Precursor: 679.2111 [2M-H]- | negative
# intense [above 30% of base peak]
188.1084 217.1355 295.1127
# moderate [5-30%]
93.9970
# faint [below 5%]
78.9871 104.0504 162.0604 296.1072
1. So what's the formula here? C15H20N2O5S
2. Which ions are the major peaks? 217.1355 C13H17N2O-, 188.1084 C12H14NO-, 93.9970 CH4NO2S-, 78.9871 CH3O2S-
3. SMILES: CS(=O)(=O)N1CCCC(C(=O)NC(C(=O)O)c2ccccc2)C1
4. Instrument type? Bruker timsTOF Pro 2
5. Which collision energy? 60 eV
6. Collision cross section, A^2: 250.8
